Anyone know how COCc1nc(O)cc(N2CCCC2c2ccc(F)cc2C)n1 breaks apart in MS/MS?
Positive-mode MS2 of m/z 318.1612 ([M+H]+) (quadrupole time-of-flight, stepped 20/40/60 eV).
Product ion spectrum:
abundant (over 30%): 318.163 [C17H21FN3O2+] | less abundant (5 to 30%): 123.061 [C8H8F+] 148.067 [C10H9F+] 163.093 [C11H12F+] 208.109 [C10H14N3O2+] | low abundance (up to 5%): 89.072 109.045 [C7H6F+] 128.063 133.046 [C9H6F+] 135.061 [C9H8F+] 146.054 [C10H7F+] 147.061 [C10H8F+] 286.137 [C16H17FN3O+]
